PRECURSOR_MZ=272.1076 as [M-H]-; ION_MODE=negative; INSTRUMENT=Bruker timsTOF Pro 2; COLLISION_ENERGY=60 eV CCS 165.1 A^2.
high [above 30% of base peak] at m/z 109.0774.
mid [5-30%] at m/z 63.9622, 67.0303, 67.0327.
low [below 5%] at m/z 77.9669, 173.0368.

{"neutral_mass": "273.1147", "formula": "C11H19N3O3S", "precursor_ion": "C11H18N3O3S-", "fragments": "109.0774 C6H9N2-, 77.9669 NO2S-, 67.0303 C3H3N2-, 63.9622 O2S-", "smiles": "n1(C(C)C)cc(S(=O)(=O)NC2(C)CCOC2)cn1", "name": "N-(3-methyloxolan-3-yl)-1-(propan-2-yl)-1H-pyrazole-4-sulfonamide"}
